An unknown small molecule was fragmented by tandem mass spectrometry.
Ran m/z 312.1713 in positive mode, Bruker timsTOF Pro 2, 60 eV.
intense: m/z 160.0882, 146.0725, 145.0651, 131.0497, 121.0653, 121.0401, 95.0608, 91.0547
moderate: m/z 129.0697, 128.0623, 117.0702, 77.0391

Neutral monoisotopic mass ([M+H]+): 312.1713 - 1.0073 = 311.1640 Da
There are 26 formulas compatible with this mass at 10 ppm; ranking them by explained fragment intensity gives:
C15H22FN3O3 -1.6 ppm, 100%
C18H21N3O2 +2.1 ppm, 100%
C11H18FN9O +7.0 ppm, 100%
C15H25N3O2S -8.8 ppm, 100%
C13H22ClN7 +4.8 ppm, 88%
Result: C18H21N3O2 (+2.1 ppm, RDBE 10). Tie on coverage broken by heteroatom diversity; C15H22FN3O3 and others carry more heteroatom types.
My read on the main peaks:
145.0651 C10H9O+, loss of C8H13N3O
121.0653 C8H9O+, loss of C10H13N3O
121.0401 C6H5N2O+, loss of C12H17NO
95.0608 C5H7N2+, loss of C13H15NO2
91.0547 C7H7+, loss of C11H15N3O2; benzyl/tropylium
The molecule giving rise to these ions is C1C(C)CN(C(=O)Nc2ccncc2)C1c1cccc(OC)c1 (C18H21N3O2).
